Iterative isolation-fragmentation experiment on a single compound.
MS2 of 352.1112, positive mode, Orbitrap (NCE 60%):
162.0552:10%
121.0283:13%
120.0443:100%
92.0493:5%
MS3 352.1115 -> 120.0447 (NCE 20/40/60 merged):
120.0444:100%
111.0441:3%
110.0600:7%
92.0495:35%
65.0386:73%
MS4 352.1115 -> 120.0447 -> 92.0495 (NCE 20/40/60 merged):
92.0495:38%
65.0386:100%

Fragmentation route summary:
C19H18N3O2S+ -(C12H12N2OS)-> C7H6NO+ -(CO)-> C6H6N+
Question: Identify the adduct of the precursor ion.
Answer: [M+H]+
Question: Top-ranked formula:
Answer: C19H17N3O2S
Question: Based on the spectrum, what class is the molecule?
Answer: Benzene and substituted derivatives / Anilides
Question: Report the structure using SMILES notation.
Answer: c1cc(C(=O)Nc2cc(-c3cccs3)ccc2N)ccc1NC(C)=O
